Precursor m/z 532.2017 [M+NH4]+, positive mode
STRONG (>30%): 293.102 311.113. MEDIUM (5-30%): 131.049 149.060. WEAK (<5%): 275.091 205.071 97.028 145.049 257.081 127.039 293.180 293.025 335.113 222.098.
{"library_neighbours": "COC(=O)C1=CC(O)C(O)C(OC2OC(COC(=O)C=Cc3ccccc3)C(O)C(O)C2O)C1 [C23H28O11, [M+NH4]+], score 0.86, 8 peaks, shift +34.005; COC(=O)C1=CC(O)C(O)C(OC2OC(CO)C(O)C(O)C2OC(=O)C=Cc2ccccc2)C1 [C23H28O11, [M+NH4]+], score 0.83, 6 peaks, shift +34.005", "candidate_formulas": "C21H31F4N2O4PS (+0.1 ppm), C28H32ClFN2S2 (-0.1 ppm), C23H30O13 (-1.5 ppm), C26H23FN8OS (-4.0 ppm), C22H37Cl2O7P (+4.8 ppm); 234 CHNOPSFCl formulas within 5 ppm", "formula": "C23H30O13", "class": "Cinnamic acids and derivatives / Cinnamic acid esters", "smiles": "CC(=O)OC1C(CO)OC(CO)(OC2OC(COC(=O)C=Cc3ccccc3)C(O)C(O)C2O)C1O", "instrument": "Orbitrap ID-X", "collision_energy": "NCE 15%"}
